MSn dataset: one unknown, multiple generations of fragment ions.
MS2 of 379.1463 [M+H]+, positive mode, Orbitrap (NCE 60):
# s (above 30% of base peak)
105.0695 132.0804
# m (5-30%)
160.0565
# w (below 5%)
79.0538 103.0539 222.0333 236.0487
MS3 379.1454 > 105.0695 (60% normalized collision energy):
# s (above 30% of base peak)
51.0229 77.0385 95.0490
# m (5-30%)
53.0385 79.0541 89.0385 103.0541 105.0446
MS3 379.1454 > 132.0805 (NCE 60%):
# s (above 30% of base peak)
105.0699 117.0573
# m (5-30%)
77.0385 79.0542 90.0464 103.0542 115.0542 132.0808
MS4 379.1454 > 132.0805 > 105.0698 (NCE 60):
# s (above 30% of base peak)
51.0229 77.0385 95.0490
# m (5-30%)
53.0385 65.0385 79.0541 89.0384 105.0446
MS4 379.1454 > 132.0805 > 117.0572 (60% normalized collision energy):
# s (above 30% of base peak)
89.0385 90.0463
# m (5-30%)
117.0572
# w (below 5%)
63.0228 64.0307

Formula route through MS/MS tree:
C19H21F2N2O4+ -(C11H12F2N2O4)-> C8H9+
C19H21F2N2O4+ -(C10H11F2NO4)-> C9H10N+ -(CHN)-> C8H9+
C19H21F2N2O4+ -(C10H11F2NO4)-> C9H10N+ -(CH3)-> C8H7N+
1. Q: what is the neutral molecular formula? C19H20F2N2O4
2. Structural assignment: c1(OC(F)F)ccc(NC(=O)CC(NCCc2ccccc2)C(=O)O)cc1
